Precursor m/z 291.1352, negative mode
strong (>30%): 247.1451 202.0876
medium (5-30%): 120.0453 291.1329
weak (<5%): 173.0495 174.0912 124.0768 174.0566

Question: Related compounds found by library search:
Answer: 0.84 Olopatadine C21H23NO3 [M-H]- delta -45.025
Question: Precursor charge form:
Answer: [M-H]-
Question: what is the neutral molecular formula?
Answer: C15H20N2O4
Question: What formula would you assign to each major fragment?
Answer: 247.1451 C14H19N2O2-, 202.0876 C12H12NO2-, 174.0912 C11H12NO-, 173.0495 C10H7NO2-, 120.0453 C7H6NO-
Question: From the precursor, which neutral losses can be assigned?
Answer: CO2 (carbon dioxide) to 247.1451
Question: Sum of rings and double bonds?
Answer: 7
Question: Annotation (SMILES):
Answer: CN(C)CC1(C(=O)N2CCc3occc3C2C(=O)O)CC1
Question: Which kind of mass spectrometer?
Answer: Bruker timsTOF Pro 2
Question: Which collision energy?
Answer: 20 eV
Question: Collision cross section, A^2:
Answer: 179.4
